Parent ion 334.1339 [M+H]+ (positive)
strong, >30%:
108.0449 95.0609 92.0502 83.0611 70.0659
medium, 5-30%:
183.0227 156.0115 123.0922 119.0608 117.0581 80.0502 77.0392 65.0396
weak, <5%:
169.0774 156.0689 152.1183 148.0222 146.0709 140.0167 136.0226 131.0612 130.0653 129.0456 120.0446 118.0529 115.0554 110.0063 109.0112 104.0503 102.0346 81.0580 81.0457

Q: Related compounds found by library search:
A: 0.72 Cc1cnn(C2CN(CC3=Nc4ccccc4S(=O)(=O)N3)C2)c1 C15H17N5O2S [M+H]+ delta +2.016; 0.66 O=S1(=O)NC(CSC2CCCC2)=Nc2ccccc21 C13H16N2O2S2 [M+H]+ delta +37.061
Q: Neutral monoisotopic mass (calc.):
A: 333.1259
Q: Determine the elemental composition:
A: C15H19N5O2S
Q: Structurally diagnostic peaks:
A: 77.0392 = phenyl
Q: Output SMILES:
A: Cc1cnn(CC(C)NCC2=Nc3ccccc3S(=O)(=O)N2)c1
Q: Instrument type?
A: Bruker timsTOF Pro 2
Q: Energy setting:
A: 60 eV
Q: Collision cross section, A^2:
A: 175.7
